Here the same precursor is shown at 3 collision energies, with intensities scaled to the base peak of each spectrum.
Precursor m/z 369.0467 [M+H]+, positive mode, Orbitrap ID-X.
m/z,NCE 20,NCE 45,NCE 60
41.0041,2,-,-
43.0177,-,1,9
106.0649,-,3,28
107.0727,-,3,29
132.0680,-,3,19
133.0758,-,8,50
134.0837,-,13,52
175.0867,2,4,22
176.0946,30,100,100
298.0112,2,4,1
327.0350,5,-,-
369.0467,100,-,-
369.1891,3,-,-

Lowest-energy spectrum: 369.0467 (C16H15ClFN2O3S+) on top. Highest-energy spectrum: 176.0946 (C10H12N2O+) on top.
fragments	176.0946 C10H12N2O+; 175.0867 C10H11N2O+; 134.0837 C8H10N2+; 133.0758 C8H9N2+; 132.0680 C8H8N2+; 107.0727 C7H9N+; 106.0649 C7H8N+
formula	C16H14ClFN2O3S
smiles	CC(=O)N1Cc2ccc(NS(=O)(=O)c3cc(F)cc(Cl)c3)cc2C1
